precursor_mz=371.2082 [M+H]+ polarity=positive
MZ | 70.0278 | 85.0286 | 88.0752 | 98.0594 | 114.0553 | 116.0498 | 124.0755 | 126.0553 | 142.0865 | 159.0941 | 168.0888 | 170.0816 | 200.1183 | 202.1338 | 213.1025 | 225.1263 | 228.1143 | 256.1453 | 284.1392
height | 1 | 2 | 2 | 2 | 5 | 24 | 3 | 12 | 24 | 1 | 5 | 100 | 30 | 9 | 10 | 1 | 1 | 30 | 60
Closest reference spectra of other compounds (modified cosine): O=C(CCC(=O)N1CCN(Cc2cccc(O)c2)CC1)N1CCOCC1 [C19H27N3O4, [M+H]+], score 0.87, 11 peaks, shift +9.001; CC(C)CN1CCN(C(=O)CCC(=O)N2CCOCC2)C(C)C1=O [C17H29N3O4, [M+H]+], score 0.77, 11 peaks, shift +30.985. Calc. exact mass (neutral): 370.2005. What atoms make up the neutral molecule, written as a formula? C20H26N4O3. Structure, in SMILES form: N#Cc1ccc(CN2CCN(C(=O)CCC(=O)N3CCOCC3)CC2)cc1. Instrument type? Bruker timsTOF Pro 2. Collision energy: 40 eV. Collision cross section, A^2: 190.5.
